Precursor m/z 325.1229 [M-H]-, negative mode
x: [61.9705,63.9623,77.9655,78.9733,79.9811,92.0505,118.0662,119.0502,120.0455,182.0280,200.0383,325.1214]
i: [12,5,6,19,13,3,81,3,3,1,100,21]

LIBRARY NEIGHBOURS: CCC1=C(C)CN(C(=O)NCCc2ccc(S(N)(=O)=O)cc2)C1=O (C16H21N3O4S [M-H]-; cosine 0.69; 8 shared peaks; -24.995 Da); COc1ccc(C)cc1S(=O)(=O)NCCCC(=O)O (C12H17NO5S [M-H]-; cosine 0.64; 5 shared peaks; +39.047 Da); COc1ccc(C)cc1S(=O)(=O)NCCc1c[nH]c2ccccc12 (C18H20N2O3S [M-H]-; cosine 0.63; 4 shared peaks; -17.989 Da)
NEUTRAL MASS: 326.1300
FORMULA: C15H22N2O4S
FRAGMENTS: 200.0383 C8H10NO3S-, 79.9811 H2NO2S-, 78.9733 HNO2S-
SMILES: CC(O)c1ccc(S(=O)(=O)NC(=O)NC2CCCCC2)cc1
NAME: Hydroxyhexamide
INSTRUMENT: Orbitrap ID-X, MSn scans merged into one pseudo-MS2
COLLISION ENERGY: NCE 20/30/40/60 merged
